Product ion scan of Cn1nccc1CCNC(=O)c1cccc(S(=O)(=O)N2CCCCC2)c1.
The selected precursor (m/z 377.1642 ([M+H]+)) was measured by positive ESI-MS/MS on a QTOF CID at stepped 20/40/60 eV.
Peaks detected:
- >30%: 377.165 [C18H25N4O3S+]; 109.077 [C6H9N2+]
- 5-30%: 105.034 [C7H5O+]; 252.069 [C12H14NO3S+]; 168.996 [C7H5O3S+]; 121.029; 176.108; 84.081 [C5H10N+]; 77.039 [C6H5+]
- <5%: 204.102; 120.022; 93.034; 82.066 [C5H8N+]
